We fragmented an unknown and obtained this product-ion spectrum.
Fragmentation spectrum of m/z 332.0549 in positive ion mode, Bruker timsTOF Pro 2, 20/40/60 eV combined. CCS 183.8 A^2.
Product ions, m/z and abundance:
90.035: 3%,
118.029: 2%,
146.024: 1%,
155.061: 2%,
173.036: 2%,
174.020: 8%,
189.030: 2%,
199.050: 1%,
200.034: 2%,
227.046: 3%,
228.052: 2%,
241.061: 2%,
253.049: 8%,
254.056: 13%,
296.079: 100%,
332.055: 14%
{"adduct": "[M+H]+", "formula": "C14H10ClN5O3", "smiles": "Cn1nncc1C=C(Cl)c1nc2cc(C(=O)O)ccc2c(=O)[nH]1"}
